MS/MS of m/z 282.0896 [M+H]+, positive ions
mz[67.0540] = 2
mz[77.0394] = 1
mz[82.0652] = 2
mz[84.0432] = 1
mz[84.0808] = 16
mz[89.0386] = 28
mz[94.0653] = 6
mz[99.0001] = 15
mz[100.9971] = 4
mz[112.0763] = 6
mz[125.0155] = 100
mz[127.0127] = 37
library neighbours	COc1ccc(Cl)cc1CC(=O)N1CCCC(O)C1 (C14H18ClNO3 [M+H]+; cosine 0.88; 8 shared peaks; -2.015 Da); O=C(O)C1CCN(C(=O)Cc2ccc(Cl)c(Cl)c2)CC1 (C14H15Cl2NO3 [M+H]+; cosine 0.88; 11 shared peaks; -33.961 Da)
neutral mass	281.0819
candidate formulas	C7H16ClN7OS (-0.8 ppm), C14H16ClNO3 (+1.6 ppm), C12H18ClF2NS (+2.4 ppm), C9H16FN3O4S (-7.9 ppm), C7H10F3N7O2 (-8.8 ppm); 32 CHNOPSFCl formulas within 10 ppm
formula	C14H16ClNO3
fragments	125.0155 C7H6Cl+; 112.0763 C6H10NO+; 94.0653 C6H8N+; 89.0386 C7H5+; 84.0808 C5H10N+
rdbe	7
groups	carboxylic acid, amide, benzene ring, piperidine, aryl chloride
smiles	O=C(O)C1CCN(C(=O)Cc2cccc(Cl)c2)CC1
instrument	Bruker timsTOF Pro 2
collision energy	60 eV
ccs	164.0
